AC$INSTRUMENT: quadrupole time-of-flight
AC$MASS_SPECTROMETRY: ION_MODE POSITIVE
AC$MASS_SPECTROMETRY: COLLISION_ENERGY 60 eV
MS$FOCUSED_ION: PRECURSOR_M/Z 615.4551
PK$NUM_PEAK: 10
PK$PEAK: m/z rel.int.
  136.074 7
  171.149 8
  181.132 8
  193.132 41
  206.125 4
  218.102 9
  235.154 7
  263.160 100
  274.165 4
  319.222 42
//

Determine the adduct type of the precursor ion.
[2M+Na]+
Give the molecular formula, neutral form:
C14H28N6O
What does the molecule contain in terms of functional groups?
alcohol; tertiary amine; piperidine
Candidate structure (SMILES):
CN(C)CC1(O)CCCN(Cc2nnnn2C(C)(C)C)C1
